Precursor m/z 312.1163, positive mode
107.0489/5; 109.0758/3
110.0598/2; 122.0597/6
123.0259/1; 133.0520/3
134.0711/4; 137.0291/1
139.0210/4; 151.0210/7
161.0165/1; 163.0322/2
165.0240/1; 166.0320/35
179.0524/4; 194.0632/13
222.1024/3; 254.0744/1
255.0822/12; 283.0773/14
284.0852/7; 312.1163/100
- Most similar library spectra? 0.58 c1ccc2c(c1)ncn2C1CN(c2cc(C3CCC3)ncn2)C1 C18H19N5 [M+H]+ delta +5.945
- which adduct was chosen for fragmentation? [M+H]+
- Enter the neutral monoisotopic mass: 311.1092
- Anyone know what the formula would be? C17H17N3OS
- Annotate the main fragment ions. 284.0852 C15H14N3OS+, 283.0773 C15H13N3OS+, 107.0489 C7H7O+
- Number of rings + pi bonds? 11
- Substructure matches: benzene ring, pyridine, thiazole
- Structure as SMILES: CCOc1ccc(-c2csc(Nc3cc(C)ccn3)n2)cc1
- Which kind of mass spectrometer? Orbitrap ID-X
- Which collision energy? stepped or merged NCE 20/45/60
